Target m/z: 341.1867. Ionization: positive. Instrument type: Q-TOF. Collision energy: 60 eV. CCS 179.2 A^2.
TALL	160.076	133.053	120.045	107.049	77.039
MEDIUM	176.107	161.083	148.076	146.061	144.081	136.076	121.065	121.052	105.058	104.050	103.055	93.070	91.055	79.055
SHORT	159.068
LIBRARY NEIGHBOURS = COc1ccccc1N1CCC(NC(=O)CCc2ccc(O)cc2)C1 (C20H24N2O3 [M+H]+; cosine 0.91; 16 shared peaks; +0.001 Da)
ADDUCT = [M+H]+
FORMULA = C20H24N2O3
FRAGMENTS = 160.076 C10H10NO+; 133.053 C8H7NO+; 120.045 C7H6NO+; 107.049 C7H7O+; 77.039 C6H5+
DIAGNOSTIC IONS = 77.039 = phenyl
SMILES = COc1ccccc1N1CCC(NC(=O)CCc2ccccc2O)C1
NAME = 3-(2-hydroxyphenyl)-N-[1-(2-methoxyphenyl)pyrrolidin-3-yl]propanamide
